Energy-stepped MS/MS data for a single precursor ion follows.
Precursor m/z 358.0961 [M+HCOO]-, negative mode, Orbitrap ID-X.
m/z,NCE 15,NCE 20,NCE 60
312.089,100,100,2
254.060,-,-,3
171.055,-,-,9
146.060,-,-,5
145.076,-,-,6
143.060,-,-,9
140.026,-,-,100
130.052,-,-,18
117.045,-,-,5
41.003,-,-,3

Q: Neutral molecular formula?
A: C17H16ClN3O
Q: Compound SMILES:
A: Cc1ccc(NC(=O)CCc2ccc3nc[nH]c3c2)cc1Cl
Q: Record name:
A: 3-(1H-1,3-BENZODIAZOL-5-YL)-N-(3-CHLORO-4-METHYLPHENYL)PROPANAMIDE
